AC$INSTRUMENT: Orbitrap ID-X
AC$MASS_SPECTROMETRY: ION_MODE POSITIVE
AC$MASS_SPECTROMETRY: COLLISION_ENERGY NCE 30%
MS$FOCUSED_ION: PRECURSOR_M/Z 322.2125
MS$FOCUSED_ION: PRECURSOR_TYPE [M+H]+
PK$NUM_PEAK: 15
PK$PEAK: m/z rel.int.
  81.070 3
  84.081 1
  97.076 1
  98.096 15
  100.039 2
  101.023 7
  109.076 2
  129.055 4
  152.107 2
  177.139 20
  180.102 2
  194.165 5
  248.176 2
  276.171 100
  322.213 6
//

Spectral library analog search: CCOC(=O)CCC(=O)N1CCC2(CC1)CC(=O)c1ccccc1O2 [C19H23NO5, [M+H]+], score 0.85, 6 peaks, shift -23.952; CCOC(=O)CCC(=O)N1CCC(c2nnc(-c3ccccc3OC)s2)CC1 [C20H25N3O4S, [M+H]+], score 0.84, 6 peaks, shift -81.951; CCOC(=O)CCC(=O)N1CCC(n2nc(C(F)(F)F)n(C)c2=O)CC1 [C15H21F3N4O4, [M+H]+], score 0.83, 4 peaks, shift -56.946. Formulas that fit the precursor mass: C17H27N3O3 (-0.1 ppm), C15H29F2N3S (+0.6 ppm), C10H27N9OS (-2.2 ppm), C12H28ClN7O (+2.6 ppm); 7 CHNOPSFCl formulas within 5 ppm. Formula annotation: C17H27N3O3. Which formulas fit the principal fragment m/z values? 276.171 C15H22N3O2+; 194.165 C11H20N3+; 177.139 C11H17N2+; 101.023 C4H5O3+; 98.096 C6H12N+. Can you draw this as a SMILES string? n1c(C)cc(C)n1CC1CCN(C(=O)CCC(=O)OCC)CC1.
